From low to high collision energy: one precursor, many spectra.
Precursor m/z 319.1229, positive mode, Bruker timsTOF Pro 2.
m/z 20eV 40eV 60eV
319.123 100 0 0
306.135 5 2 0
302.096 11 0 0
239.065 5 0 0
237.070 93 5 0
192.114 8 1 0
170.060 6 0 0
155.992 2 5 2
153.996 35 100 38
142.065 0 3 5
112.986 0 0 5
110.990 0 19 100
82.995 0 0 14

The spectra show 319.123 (C15H19N4O2S+) as the strongest signal at low energy, with 110.990 (C5H3OS+) taking its place at high energy.
adduct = [M+H]+
fragments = 302.096 C15H16N3O2S+, 237.070 C11H13N2O2S+, 153.996 C6H4NO2S+, 110.990 C5H3OS+, 82.995 C4H3S+
formula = C15H18N4O2S
smiles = Cc1cnn(C2CCCN(C(=O)c3ccc(C(N)=O)s3)C2)c1
name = 5-[3-(4-methyl-1H-pyrazol-1-yl)piperidine-1-carbonyl]thiophene-2-carboxamide
